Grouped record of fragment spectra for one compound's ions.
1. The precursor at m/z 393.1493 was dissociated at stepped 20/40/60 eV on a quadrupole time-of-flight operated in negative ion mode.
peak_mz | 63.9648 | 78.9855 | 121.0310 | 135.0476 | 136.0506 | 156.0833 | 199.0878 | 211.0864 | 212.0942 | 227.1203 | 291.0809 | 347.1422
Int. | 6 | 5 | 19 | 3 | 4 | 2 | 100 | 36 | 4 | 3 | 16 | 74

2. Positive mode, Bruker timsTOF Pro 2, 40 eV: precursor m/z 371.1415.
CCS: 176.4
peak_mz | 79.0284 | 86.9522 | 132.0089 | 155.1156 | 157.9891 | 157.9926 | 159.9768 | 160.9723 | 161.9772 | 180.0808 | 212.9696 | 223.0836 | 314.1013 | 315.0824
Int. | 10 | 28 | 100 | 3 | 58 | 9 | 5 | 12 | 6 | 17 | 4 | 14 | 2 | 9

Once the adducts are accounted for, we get 348.1511 from 393.1493 as [M+HCOO]-; 348.1523 from 371.1415 as [M+Na]+.
FORMULA	C18H24N2O3S
FRAGMENTS	from the [M+HCOO]- precursor, 347.1422 C18H23N2O3S-, 291.0809 C14H15N2O3S-, 211.0864 C13H11N2O-, 199.0878 C12H11N2O-, 78.9855 CH3O2S-
SMILES	CC(C)(C)S(=O)(=O)CCNC(=O)NCc1ccc2ccccc2c1
NAME	3-[2-(2-methylpropane-2-sulfonyl)ethyl]-1-[(naphthalen-2-yl)methyl]urea
